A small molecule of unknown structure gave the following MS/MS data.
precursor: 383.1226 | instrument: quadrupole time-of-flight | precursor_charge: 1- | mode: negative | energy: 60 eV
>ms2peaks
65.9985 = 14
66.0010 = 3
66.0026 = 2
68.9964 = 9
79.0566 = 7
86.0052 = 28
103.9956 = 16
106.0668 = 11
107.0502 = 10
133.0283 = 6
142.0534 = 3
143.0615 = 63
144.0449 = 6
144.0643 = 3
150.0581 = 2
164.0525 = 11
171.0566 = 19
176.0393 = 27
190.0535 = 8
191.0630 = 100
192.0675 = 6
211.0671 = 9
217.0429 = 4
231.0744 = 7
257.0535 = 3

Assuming [M-H]-, subtracting the adduct gives 383.1226 + 1.0073 = 384.1299 Da for the neutral.
Got 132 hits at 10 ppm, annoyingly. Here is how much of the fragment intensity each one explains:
C18H19F3N2O4 +0.5 ppm, 99%
C14H18F2N8OS +1.7 ppm, 98%
C21H21FN2O2S -2.3 ppm, 98%
C12H23F2N6O2PS -2.6 ppm, 98%
C12H20F3N6O3P +3.2 ppm, 98%
The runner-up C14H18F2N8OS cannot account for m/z 68.9964, which C18H19F3N2O4 explains as CF3-.
C18H19F3N2O4 explains the most fragment signal, so it is taken as the formula (+0.5 ppm, 9 rings plus double bonds).
Product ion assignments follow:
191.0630 C10H8FN2O-, loss of C8H10F2O3
171.0566 C10H7N2O-, loss of C8H11F3O3
143.0615 C9H7N2-, loss of C9H11F3O4
107.0502 C7H7O-, loss of C11H11F3N2O3
103.9956 C3F2NO-, loss of C15H18FNO3
86.0052 C3HFNO-, loss of C15H17F2NO3
65.9985 C3NO-, loss of C15H18F3NO3
Formula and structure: C18H19F3N2O4; Cc1ccc(C(=O)NCC(F)(F)F)cc1NC(=O)C1CC=CCC1C(=O)O
